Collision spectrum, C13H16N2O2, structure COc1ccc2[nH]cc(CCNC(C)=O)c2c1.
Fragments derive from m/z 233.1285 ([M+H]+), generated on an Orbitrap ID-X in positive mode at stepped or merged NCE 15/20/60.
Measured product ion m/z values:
**30-100%** 174.0911
**5-30%** 130.0648,131.0726,143.0726,159.0675,216.1018,233.1283
**0-5%** 115.0539,158.0597
